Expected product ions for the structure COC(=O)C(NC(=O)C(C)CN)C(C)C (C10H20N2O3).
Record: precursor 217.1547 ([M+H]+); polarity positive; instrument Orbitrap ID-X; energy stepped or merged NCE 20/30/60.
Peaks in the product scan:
55.0540 24 C4H7+
57.0333 3 C3H5O+
59.0489 3 C3H7O+
72.0805 100 C4H10N+
73.0645 3 C4H9O+
115.0752 2 C6H11O2+
128.1069 3 C7H14NO+
132.1018 71 C6H14NO2+
156.1019 2 C8H14NO2+
157.1336 12 C8H17N2O+
170.1177 2 C9H16NO2+
185.1286 3 C9H17N2O2+
200.1282 2 C10H18NO3+
217.1550 10 C10H21N2O3+
